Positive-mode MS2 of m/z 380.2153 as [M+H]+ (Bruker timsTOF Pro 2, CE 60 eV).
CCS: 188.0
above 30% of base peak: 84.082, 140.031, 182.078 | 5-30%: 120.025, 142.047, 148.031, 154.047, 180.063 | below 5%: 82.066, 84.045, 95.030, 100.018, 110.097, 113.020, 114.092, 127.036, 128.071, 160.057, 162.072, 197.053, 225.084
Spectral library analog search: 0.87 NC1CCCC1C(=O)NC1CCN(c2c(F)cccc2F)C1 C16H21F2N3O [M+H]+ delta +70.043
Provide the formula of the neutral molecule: C20H27F2N3O2
What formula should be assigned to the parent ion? C20H28F2N3O2+
Best-matching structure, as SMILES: Fc1cccc(F)c1N1CCC(NC(=O)N2CCCC(OC3CCC3)C2)C1
